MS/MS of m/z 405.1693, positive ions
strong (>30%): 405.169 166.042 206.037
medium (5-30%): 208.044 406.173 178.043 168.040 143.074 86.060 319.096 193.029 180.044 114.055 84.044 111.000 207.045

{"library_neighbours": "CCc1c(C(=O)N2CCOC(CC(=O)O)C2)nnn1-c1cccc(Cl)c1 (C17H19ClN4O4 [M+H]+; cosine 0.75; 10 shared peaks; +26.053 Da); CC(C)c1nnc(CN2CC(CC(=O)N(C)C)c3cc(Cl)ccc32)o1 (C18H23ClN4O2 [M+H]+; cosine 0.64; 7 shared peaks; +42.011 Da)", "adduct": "[M+H]+", "formula": "C20H25ClN4O3", "fragments": "319.096 C15H16ClN4O2+; 114.055 C5H8NO2+; 111.000 C6H4Cl+; 86.060 C4H8NO+; 84.044 C4H6NO+", "groups": "amide, benzene ring, morpholine, aryl chloride", "smiles": "CCc1c(C(=O)N2CCOCC2CC2CCCO2)nnn1-c1cccc(Cl)c1", "instrument": "Bruker timsTOF Pro 2", "collision_energy": "stepped 20/40/60 eV", "ccs": "197.8"}
